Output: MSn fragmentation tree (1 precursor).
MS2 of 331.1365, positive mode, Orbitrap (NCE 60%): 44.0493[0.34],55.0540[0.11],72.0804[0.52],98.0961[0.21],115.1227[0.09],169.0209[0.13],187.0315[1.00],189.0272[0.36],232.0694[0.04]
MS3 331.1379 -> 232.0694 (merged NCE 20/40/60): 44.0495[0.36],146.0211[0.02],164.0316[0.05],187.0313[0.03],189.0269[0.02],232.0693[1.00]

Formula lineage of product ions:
C14H18F3N4O2+ -(C5H9NO)-> C9H9F3N3O+
Q: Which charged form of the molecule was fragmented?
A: [M+H]+
Q: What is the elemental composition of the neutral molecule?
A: C14H17F3N4O2
Q: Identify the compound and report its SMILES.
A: CC(C)C1C(=O)NCCN1C(=O)Nc1ccc(C(F)(F)F)nc1
